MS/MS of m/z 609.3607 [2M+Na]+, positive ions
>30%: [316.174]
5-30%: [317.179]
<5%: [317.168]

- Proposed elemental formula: C14H23N5O2
- Which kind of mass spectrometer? Bruker timsTOF Pro 2
- Collision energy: 20 eV
- CCS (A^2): 237.5
